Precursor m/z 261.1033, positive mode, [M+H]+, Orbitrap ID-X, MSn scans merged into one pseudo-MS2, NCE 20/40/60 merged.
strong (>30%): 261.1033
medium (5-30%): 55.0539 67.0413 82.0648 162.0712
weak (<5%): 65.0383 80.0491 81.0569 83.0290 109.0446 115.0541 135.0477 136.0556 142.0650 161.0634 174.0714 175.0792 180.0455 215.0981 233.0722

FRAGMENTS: 233.0722 C12H10FN2O2+, 109.0446 C7H6F+
DIAGNOSTIC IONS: 109.0446 = fluorobenzyl
FORMULA: C14H13FN2O2
SMILES: Cc1cc(F)c(C(=O)O)cc1-n1cnc(C2CC2)c1
